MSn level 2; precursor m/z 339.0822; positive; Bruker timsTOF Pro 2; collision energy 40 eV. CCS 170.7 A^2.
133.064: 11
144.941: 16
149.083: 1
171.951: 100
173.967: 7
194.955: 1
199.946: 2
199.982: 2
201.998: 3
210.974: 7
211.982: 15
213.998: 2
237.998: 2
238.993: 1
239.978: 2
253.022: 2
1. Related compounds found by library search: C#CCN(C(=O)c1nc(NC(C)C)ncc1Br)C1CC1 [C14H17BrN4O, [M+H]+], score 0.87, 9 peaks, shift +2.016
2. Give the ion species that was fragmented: [M+H]+
3. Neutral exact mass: 338.0742
4. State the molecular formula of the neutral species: C14H19BrN4O
5. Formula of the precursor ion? C14H20BrN4O+
6. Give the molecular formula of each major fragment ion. 211.982 C7H7BrN3+; 201.998 C6H9BrN3+; 173.967 C4H5BrN3+; 171.951 C4H3BrN3+
7. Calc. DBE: 7
8. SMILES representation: C=CCN(C(=O)c1nc(NC(C)C)ncc1Br)C1CC1
